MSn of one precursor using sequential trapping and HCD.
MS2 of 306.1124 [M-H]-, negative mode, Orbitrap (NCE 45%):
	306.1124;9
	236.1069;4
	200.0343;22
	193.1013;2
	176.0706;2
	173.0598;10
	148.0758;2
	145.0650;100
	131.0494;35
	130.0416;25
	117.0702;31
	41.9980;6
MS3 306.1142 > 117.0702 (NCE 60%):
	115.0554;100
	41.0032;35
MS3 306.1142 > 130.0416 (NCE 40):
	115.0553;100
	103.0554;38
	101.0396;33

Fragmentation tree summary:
C19H16NO3- -(C10H7NO3)-> C9H9-
C19H16NO3- -(C10H10NO2)-> C9H6O-
Q: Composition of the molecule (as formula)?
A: C19H17NO3
Q: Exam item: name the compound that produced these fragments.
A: 4-acetyl-1-benzyl-3-hydroxy-5-phenyl-1,5-dihydro-2H-pyrrol-2-one
Q: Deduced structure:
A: CC(=O)C1=C(O)C(=O)N(Cc2ccccc2)C1c1ccccc1
